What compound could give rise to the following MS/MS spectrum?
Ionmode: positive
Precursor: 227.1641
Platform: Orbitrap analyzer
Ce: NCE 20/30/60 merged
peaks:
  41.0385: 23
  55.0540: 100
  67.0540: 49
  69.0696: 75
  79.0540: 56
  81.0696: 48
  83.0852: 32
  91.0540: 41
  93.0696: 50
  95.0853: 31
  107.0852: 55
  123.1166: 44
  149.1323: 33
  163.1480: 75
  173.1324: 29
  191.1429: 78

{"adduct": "[M+H]+", "formula": "C13H22O3", "class": "Fatty alcohols", "name": "(2S)-2-[(6S)-7-hydroxy-6-methyloctyl]-2H-furan-5-one", "smiles": "CC(O)C(C)CCCCCC1C=CC(=O)O1"}
